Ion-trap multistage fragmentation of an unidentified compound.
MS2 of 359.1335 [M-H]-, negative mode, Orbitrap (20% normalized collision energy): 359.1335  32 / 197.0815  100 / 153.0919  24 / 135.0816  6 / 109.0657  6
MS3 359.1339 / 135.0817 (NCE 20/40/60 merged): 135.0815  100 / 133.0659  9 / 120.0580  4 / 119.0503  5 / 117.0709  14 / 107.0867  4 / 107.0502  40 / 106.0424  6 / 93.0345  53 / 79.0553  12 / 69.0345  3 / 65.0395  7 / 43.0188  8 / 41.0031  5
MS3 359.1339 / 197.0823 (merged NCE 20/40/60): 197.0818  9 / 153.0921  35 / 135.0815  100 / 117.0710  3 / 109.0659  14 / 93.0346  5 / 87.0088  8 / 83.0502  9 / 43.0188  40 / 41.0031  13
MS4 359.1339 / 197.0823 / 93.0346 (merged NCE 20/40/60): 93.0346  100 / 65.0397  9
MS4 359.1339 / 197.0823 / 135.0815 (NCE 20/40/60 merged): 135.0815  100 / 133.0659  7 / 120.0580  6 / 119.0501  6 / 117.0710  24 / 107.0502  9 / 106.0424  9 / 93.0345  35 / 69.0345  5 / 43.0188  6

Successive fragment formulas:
C16H23O9-, minus C7H12O8 gives C9H11O-
C16H23O9-, minus C6H10O5 gives C10H13O4-, minus C4H8O3 gives C6H5O-
C16H23O9-, minus C6H10O5 gives C10H13O4-, minus CH2O3 gives C9H11O-
{"formula": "C16H24O9", "smiles": "CC1CCC2C(C(=O)O)=COC(OC3OC(CO)C(O)C(O)C3O)C12", "reported_from": "Argylia radiata, Nepeta cataria, Pedicularis verticillata and 5 more"}
